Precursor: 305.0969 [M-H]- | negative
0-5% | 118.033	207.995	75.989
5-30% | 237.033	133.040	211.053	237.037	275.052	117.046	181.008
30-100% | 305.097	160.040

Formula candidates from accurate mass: C15H18N2O3S (+1.2 ppm), C11H21ClF2O5 (-1.2 ppm), C9H19N6O2PS (+4.6 ppm), C15H18F4S (-7.7 ppm), C8H18F3N4O3P (-8.8 ppm); 52 CHNOPSFCl formulas within 10 ppm. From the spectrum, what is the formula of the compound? C15H18N2O3S. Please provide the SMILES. C#CCCCC(=O)Nc1ccc(C(=O)N=S(C)(C)=O)cc1. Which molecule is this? N-[dimethyl(oxo)-lambda6-sulfanylidene]-4-(hex-5-ynamido)benzamide. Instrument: Bruker timsTOF Pro 2. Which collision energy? stepped 20/40/60 eV. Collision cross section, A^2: 184.3.
